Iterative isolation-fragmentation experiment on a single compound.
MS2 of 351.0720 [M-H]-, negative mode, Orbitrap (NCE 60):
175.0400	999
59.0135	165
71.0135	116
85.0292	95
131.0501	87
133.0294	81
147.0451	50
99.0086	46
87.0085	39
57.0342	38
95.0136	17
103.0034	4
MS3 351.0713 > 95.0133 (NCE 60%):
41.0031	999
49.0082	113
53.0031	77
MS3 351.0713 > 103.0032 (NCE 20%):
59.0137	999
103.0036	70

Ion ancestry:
C16H15O9- -(C11H12O7)-> C5H3O2-
C16H15O9- -(C13H12O5)-> C3H3O4-
Formula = C16H16O9
Smiles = Cc1cc(=O)oc2cc(OC3OC(C(=O)O)C(O)C(O)C3O)ccc12
Name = 4-Methylumbelliferylglucuronide
